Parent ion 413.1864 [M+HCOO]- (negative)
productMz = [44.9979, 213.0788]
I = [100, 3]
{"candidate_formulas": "C17H28N4O3S (0.0 ppm), C17H34ClO4P (-0.3 ppm), C15H22F2N8O (-0.7 ppm), C17H26ClFN6 (-2.6 ppm); 28 CHNOPSFCl formulas within 5 ppm", "formula": "C17H28N4O3S", "smiles": "CCn1cnc(S(=O)(=O)N2CCC(C(=O)N3CCC(C)CC3)CC2)c1", "instrument": "Orbitrap ID-X", "collision_energy": "20% (normalized)"}
